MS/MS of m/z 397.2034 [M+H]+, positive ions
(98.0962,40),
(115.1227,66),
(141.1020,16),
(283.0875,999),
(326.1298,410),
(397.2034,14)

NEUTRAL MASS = 396.1962
FORMULA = C22H25FN4O2
PRECURSOR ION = C22H26FN4O2+
SMILES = Cc1[nH]c(C=C2C(=O)Nc3ccc(F)cc32)c(C)c1C(=O)NCCN1CCCC1
NAME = Toceranib
INSTRUMENT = Orbitrap ID-X
COLLISION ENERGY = NCE 30%
